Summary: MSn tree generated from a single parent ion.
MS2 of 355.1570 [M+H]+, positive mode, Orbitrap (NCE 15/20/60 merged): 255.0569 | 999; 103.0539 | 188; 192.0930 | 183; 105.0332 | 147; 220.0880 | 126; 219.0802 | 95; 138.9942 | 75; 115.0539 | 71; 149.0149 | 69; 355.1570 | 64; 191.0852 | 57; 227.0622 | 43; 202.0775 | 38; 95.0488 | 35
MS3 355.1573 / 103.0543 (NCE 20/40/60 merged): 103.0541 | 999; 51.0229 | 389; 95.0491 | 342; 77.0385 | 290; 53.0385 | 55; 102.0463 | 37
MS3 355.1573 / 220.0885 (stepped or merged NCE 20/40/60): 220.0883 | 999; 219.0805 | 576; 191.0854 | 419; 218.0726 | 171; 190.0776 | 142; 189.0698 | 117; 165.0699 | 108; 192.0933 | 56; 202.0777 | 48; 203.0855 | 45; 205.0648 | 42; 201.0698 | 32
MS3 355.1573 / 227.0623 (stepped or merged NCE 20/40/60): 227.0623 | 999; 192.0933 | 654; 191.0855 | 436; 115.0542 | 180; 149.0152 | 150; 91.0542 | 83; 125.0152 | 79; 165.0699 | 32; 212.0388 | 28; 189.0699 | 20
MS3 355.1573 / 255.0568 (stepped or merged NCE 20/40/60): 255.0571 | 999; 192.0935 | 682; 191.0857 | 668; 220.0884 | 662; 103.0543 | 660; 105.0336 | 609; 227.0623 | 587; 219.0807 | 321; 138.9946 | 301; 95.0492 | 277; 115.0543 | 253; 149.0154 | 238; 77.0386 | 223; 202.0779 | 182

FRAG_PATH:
C21H24ClN2O+, minus C13H17ClN2O gives C8H7+
C21H24ClN2O+, minus C8H9NO gives C13H15ClN+
C21H24ClN2O+, minus C6H12N2O gives C15H12Cl+
C21H24ClN2O+, minus C5H12N2 gives C16H12ClO+
Formula	C21H23ClN2O
Smiles	CN1CCN(C2=C(c3ccccc3)CCOc3cc(Cl)ccc32)CC1
